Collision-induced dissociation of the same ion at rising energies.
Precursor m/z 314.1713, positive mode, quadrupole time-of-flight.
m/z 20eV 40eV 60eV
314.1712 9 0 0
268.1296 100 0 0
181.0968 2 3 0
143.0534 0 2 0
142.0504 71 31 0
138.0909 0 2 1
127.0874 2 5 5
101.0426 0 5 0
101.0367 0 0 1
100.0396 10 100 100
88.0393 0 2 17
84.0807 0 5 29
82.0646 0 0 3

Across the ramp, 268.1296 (C12H18N3O4+) is the base peak at the low end and 100.0396 (C4H6NO2+) at the high end.
1. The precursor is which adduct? [M+H]+
2. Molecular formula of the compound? C14H23N3O5
3. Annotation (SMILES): C(CN1CCOC1=O)C(=O)N1CCCC(NC(=O)OCC)C1
